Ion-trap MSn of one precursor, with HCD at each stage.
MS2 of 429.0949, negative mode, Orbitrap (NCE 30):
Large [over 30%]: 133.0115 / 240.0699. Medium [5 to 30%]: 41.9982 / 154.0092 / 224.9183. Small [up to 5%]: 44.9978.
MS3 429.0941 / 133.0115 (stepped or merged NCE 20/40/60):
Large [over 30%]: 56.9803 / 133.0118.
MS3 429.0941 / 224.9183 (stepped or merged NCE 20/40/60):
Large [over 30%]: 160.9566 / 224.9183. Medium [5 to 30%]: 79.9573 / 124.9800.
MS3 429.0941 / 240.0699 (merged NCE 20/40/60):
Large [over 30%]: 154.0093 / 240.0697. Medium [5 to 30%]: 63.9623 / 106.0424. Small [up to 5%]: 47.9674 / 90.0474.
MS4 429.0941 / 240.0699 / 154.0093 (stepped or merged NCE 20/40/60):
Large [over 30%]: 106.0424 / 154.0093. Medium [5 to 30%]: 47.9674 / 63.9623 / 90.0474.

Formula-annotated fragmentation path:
C21H21N2O4S2-, minus C13H16N2O4S gives C8H5S-
C21H21N2O4S2-, minus C10H7NOS gives C11H14NO3S-, minus C4H8NO gives C7H6O2S-
Q: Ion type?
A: [M-H]-
Q: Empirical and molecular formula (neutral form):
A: C21H22N2O4S2
Q: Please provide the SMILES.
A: O=C(NCCc1ccc(S(=O)(=O)N2CCOCC2)cc1)c1cc2ccccc2s1
